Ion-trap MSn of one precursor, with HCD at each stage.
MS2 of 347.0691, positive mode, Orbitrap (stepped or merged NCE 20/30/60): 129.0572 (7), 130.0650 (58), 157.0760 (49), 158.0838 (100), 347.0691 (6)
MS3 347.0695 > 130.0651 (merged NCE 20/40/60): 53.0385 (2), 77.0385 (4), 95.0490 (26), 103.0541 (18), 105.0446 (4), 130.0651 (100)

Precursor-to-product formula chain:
C16H15N2O5S+ -(C7H7NO5S)-> C9H8N+
Which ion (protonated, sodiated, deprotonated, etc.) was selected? [M+H]+
Formula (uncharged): C16H14N2O5S
Write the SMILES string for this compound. Cc1oc(C(=O)O)cc1S(=O)(=O)N(C)c1cccc2cccnc12
